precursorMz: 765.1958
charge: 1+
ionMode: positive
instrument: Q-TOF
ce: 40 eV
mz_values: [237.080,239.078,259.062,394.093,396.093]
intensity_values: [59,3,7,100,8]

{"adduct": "[2M+Na]+", "formula": "C19H18ClN3O3", "fragments": "237.080 C12H14ClN2O+", "rdbe": "12", "groups": "lactam; tertiary amine; benzene ring; furan; aryl chloride", "smiles": "CN(Cc1cc(-c2ccco2)on1)C1CCN(c2ccccc2Cl)C1=O"}
